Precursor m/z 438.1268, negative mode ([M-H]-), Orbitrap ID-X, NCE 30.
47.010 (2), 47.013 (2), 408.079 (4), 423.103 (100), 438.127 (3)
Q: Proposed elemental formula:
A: C26H21N3O2S
Q: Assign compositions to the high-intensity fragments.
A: 423.103 C25H17N3O2S-, 408.079 C24H14N3O2S-
Q: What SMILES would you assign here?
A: COc1ccc2cc(-c3nc(-c4ccc([S+](C)[O-])cc4)[nH]c3-c3ccncc3)ccc2c1
